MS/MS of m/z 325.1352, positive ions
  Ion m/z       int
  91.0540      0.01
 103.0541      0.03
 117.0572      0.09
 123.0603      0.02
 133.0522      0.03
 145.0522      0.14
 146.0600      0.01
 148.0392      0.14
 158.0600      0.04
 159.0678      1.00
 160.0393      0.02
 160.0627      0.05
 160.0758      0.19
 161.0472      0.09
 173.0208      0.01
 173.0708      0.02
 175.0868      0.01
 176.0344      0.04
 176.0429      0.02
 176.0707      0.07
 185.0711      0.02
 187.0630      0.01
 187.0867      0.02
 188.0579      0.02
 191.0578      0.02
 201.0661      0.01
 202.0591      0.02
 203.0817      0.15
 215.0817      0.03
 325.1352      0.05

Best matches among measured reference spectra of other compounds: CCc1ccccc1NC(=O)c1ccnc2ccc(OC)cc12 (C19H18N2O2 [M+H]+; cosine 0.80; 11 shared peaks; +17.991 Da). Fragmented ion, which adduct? [M+H]+. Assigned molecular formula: C19H17FN2O2. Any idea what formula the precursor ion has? C19H18FN2O2+. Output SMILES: COc1ccc2nccc(C(=O)NCCc3ccc(F)cc3)c2c1. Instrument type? Orbitrap ID-X. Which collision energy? 60% (normalized).
